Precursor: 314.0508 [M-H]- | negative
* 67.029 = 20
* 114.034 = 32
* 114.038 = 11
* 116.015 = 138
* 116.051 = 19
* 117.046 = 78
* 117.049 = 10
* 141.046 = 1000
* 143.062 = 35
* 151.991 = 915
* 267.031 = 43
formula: C16H11ClFN3O
fragments: 151.991 C7H3ClNO-; 143.062 C9H7N2-; 141.046 C9H5N2-; 116.015 C7H2NO-
smiles: C(=O)(Nc1ccc(Cl)cc1F)c1ccc(-n2cccn2)cc1
instrument: Bruker timsTOF Pro 2
collision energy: 60 eV
ccs: 172.7
